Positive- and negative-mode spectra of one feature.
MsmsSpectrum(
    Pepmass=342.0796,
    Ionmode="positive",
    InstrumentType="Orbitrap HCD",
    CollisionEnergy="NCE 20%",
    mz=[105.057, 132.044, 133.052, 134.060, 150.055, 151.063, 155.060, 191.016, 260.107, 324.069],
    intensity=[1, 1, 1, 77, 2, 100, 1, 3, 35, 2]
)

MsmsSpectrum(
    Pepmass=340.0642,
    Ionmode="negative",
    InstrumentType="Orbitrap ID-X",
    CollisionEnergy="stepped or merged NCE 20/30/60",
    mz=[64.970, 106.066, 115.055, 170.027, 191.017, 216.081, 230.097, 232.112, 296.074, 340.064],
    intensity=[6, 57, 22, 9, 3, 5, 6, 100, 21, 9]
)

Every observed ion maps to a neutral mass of 341.0723 from 342.0796 as [M+H]+; 341.0715 from 340.0642 as [M-H]-.
FORMULA: C18H15NO4S
FRAGMENTS: from the [M-H]- precursor, 296.074 C17H14NO2S-; 191.017 C10H7O2S-; 170.027 C7H8NO2S-; 106.066 C7H8N-; 64.970 HO2S-
SMILES: S(=O)(=O)(c1cccc2ccccc12)N(C)c1ccccc1C(=O)O
